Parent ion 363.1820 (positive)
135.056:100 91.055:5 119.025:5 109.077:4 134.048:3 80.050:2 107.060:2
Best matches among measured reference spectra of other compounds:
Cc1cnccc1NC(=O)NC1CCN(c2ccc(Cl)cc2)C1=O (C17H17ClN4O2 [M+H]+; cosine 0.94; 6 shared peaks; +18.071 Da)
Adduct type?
[M+H]+
So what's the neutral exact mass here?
362.1743
Anyone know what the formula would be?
C21H22N4O2
What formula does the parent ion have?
C21H23N4O2+
Can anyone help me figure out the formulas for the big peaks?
135.056 C7H7N2O+, 119.025 C6H3N2O+, 91.055 C7H7+
Are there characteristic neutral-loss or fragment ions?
91.055 = benzyl/tropylium
Structure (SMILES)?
O1CCC(C(=O)Nc2ccnc(C)c2)C1c1cnn(Cc2ccccc2)c1
Instrument:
Bruker timsTOF Pro 2
Energy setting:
60 eV
CCS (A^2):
188.6
